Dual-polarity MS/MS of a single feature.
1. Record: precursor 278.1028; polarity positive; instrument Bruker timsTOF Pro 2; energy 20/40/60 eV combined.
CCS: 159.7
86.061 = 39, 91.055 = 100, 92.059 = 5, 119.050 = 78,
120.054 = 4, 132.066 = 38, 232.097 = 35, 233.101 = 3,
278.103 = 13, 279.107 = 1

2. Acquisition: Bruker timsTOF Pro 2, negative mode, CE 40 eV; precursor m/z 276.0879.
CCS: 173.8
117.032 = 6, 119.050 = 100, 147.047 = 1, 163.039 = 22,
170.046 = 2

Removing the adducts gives 277.0955 from 278.1028 as [M+H]+; 277.0952 from 276.0879 as [M-H]-.
1. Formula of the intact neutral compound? C14H15NO5
2. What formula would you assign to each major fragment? from the [M-H]- precursor, 119.050 C8H7O-; 117.032 C8H5O-
3. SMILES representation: C(=O)(C1Cc2ccccc2O1)N1CCOCC1C(=O)O
